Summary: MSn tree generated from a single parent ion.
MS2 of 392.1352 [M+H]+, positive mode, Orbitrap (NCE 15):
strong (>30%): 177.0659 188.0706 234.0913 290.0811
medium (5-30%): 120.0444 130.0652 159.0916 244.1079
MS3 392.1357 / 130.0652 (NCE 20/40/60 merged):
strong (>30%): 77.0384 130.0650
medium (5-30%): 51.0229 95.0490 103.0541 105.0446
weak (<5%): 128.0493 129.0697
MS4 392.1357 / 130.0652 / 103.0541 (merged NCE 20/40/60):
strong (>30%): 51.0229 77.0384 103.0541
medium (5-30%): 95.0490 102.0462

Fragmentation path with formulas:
C20H18N5O4+, minus C11H10N4O4 gives C9H8N+, minus CHN gives C8H7+
1. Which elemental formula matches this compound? C20H17N5O4
2. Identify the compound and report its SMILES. O=C(Cn1nnc2ccccc2c1=O)NC(Cc1c[nH]c2ccccc12)C(=O)O
